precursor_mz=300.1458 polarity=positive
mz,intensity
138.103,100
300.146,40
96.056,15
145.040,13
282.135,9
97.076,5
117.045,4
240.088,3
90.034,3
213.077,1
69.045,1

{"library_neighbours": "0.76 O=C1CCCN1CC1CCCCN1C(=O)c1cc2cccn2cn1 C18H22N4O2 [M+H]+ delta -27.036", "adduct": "[M+H]+", "formula": "C15H17N5O2", "fragments": "282.135 C15H16N5O+; 240.088 C12H10N5O+; 145.040 C8H5N2O+; 138.103 C7H12N3+; 117.045 C7H5N2+; 96.056 C4H6N3+", "neutral_losses": "H2O (water) to 282.135", "smiles": "CCCn1c(C)nnc1COC(=O)c1cccc2cn[nH]c12", "instrument": "Bruker timsTOF Pro 2", "collision_energy": "stepped 20/40/60 eV", "ccs": "167.5"}
